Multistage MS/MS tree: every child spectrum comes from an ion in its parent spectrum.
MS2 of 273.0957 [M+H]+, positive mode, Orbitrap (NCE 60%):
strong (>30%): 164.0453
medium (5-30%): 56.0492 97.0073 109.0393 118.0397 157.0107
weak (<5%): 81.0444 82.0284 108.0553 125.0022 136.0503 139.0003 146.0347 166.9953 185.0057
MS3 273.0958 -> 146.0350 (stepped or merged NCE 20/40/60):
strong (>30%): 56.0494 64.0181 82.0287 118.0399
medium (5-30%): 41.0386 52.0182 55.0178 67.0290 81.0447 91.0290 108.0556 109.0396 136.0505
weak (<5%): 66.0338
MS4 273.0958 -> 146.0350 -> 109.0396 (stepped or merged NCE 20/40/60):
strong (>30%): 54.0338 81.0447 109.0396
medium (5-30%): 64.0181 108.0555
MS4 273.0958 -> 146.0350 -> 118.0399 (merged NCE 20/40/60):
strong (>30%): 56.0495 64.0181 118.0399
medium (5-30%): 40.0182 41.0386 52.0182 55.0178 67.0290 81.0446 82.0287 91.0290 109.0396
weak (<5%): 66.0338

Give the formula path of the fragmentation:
C11H12F3N4O+ -(C4H8F3N)-> C7H4N3O+ -(CO)-> C6H4N3+
Formula	C11H11F3N4O
Smiles	FC(F)(F)CN(CC)C(=O)c1cn2cccnc2n1
